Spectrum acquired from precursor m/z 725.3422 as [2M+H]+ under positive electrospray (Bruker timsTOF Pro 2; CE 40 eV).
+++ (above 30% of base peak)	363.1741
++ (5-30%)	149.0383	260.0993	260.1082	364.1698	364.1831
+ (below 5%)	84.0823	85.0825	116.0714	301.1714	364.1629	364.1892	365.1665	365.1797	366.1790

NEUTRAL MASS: 362.1664
FORMULA: C19H26N2O3S
SMILES: C1CN(C(=O)C2SCCc3ccccc32)CCC1N(CC)CC(=O)O
NAME: 2-{[1-(3,4-dihydro-1H-2-benzothiopyran-1-carbonyl)piperidin-4-yl](ethyl)amino}acetic acid
